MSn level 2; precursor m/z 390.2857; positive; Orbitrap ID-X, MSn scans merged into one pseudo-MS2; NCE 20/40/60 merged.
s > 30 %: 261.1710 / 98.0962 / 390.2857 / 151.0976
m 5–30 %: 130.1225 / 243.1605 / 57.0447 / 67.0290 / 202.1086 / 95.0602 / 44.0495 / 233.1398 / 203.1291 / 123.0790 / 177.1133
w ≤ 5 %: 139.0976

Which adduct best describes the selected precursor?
[M+H]+
Provide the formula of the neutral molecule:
C21H35N5O2
Predicted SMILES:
CCNc1cc(N2CCC(CCC(=O)N3CCC(COC)CC3)CC2)ncn1
Name:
3-{1-[6-(ETHYLAMINO)PYRIMIDIN-4-YL]PIPERIDIN-4-YL}-1-[4-(METHOXYMETHYL)PIPERIDIN-1-YL]PROPAN-1-ONE
